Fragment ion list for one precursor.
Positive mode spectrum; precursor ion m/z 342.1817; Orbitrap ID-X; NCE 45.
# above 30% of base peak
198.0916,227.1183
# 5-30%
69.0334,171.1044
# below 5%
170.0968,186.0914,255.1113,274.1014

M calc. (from [M+H]+): 342.1817 - 1.0073 = 341.1744 Da
5 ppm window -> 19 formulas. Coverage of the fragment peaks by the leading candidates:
C10H25FN7O3P +1.1 ppm, 99%
C19H23N3O3 +1.4 ppm, 99%
C9H21F2N9O3 +2.6 ppm, 99%
C11H27N5O5S +3.3 ppm, 93%
Tie-break: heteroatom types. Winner C19H23N3O3 (+1.4 ppm, RDBE 10); runner-up C9H21F2N9O3 needs more element kinds.
Taking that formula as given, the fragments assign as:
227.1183 C14H15N2O+, loss of C5H9NO2
198.0916 C13H12NO+, loss of C6H12N2O2
171.1044 C12H13N+, loss of C7H11N2O3
170.0968 C12H12N+, loss of C7H12N2O3
69.0334 C4H5O+, loss of C15H19N3O2
The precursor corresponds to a C19H23N3O3 species with structure C(C)c1nc2ccccc2c(C(=O)NCC(=O)N2CCOCC2)c1C.
